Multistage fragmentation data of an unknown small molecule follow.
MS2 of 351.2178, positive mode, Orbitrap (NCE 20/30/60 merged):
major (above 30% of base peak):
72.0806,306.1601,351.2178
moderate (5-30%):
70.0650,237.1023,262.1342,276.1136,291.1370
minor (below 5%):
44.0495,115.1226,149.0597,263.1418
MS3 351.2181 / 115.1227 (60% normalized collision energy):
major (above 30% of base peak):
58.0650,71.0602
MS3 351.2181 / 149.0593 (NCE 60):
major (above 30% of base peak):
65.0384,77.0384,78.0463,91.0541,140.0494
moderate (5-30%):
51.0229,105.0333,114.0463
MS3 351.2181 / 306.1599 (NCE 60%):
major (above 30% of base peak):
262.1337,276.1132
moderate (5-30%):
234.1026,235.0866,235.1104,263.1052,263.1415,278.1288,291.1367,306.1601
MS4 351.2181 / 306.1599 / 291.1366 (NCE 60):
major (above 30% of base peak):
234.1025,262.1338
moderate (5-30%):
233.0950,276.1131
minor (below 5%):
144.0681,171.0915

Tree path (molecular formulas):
C21H27N4O+, minus C15H12N2O gives C6H15N2+
C21H27N4O+, minus C2H7N gives C19H20N3O+, minus CH3 gives C18H17N3O+
Ion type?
[M+H]+
Molecular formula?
C21H26N4O
Elucidated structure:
CCN(CCN(C)C)c1nc(-c2ccc(OC)cc2)nc2ccccc12
Compound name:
N-[2-(DIMETHYLAMINO)ETHYL]-N-ETHYL-2-(4-METHOXYPHENYL)QUINAZOLIN-4-AMINE
